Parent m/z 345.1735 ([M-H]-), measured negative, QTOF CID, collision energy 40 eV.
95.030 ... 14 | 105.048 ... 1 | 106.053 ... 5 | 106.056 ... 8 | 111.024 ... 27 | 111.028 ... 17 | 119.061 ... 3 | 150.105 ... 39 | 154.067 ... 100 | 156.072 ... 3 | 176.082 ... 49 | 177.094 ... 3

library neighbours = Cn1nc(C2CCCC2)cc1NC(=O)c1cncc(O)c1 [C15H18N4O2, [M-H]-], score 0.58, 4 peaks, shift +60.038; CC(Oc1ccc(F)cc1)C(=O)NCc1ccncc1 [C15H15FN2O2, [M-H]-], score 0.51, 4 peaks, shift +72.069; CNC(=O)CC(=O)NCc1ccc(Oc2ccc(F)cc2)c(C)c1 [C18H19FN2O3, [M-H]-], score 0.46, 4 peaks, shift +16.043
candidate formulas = C18H23FN4O2 (+0.8 ppm), C12H29Cl2FN6 (-2.0 ppm), C11H28FN4O5P (+7.6 ppm), C20H26O5 (+8.0 ppm); 42 CHNOPSFCl formulas within 10 ppm
formula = C18H23FN4O2
smiles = COc1cccc(F)c1C(C)NC(=O)N1CCCCC1c1cn[nH]c1
name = N-[1-(2-fluoro-6-methoxyphenyl)ethyl]-2-(1H-pyrazol-4-yl)piperidine-1-carboxamide
